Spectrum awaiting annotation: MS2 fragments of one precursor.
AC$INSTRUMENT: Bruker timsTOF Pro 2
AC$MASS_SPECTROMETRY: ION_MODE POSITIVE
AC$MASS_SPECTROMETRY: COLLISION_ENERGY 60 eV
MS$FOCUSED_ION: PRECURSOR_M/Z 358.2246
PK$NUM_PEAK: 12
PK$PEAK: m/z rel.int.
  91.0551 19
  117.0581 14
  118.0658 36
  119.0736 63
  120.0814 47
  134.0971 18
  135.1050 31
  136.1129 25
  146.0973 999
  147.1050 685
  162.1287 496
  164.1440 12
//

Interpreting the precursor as [M+H]+ gives M = 358.2246 - 1.0073, i.e. 357.2173 Da.
Mass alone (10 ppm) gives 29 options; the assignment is C19H27N5O2, error +2.4 ppm, RDBE 9.
Observed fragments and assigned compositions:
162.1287 C11H16N+, loss of C8H12N4O2
147.1050 C10H13N+, loss of C9H15N4O2
146.0973 C10H12N+, loss of C9H16N4O2
120.0814 C8H10N+, loss of C11H18N4O2
119.0736 C8H9N+, loss of C11H19N4O2
Correct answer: CCc1nc(C(C)C)ccc1CN1CC2COCC2(c2nnc(N)o2)C1 with formula C19H27N5O2
